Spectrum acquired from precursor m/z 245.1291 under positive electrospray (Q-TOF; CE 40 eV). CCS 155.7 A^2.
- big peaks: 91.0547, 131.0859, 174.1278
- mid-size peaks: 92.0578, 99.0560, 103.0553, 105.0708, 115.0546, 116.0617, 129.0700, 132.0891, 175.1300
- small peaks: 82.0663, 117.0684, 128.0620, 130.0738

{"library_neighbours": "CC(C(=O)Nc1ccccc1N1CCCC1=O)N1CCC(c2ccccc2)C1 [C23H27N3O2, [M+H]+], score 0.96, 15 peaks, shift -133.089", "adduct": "[M+H-NH3]+", "candidate_formulas": "C11H20FN3O3 (-1.9 ppm), C14H19N3O2 (+2.5 ppm), C12H24NO3P (-3.9 ppm), C9H19F4N3O (+7.5 ppm), C7H16FN9O (+8.4 ppm); 8 CHNOPSFCl formulas within 10 ppm", "formula": "C14H19N3O2", "fragments": "174.1278 C12H16N+, 131.0859 C10H11+, 91.0547 C7H7+", "diagnostic_ions": "91.0547 = benzyl/tropylium", "groups": "amide; imide; tertiary amine; urea; benzene ring; pyrrolidine", "smiles": "c1ccc(C2CCN(C(C)C(=O)NC(N)=O)C2)cc1"}
